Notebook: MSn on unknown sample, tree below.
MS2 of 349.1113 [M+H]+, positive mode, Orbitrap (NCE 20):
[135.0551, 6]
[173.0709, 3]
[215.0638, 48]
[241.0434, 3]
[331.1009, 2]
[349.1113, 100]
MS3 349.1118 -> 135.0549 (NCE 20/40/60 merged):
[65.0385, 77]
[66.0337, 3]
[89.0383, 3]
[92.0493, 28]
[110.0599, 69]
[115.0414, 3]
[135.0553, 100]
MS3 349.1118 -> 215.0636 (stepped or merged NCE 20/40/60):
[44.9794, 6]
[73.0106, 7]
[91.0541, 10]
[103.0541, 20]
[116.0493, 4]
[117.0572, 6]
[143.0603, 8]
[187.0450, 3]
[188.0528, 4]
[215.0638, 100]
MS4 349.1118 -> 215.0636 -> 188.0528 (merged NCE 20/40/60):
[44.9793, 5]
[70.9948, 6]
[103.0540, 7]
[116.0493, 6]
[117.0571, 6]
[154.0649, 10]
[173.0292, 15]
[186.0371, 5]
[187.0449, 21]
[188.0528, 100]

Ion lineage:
C19H17N4OS+ -(C12H10N2S)-> C7H7N2O+
C19H17N4OS+ -(C7H6N2O)-> C12H11N2S+ -(CHN)-> C11H10NS+
FORMULA	C19H16N4OS
NAME	SDCCGSBI-0133601.P001
SMILES	c1(NC(=O)c2sc3nc(-c4ccccc4)cn3c2C)cc(C)ccn1
